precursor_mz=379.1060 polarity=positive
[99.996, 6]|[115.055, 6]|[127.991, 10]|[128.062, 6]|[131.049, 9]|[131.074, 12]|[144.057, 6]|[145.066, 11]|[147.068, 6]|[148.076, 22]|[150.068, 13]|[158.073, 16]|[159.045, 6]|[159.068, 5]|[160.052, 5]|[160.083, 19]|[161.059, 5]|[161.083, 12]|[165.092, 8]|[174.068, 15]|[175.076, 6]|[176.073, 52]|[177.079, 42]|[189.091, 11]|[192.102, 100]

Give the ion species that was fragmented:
[M+H]+
Formulas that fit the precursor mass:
C13H22ClF3N2O3S (-1.2 ppm), C18H19ClN2O5 (+1.3 ppm), C12H23FO10S (-2.3 ppm), C11H21F2N2O8P (-4.3 ppm), C14H15ClN8O3 (+8.4 ppm); 151 CHNOPSFCl formulas within 10 ppm
What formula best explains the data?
C18H19ClN2O5
Key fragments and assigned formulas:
192.102 C11H14NO2+; 189.091 C12H13O2+; 176.073 C10H10NO2+; 148.076 C9H10NO+; 145.066 C10H9O+; 131.074 C9H9N+; 131.049 C9H7O+; 127.991 C5H3ClNO+
Structure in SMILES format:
COc1cc2c(cc1OC)C(CC(=O)O)N(C(=O)c1cc(Cl)c[nH]1)CC2
Instrument:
Bruker timsTOF Pro 2
Energy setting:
60 eV
Collision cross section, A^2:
191.3
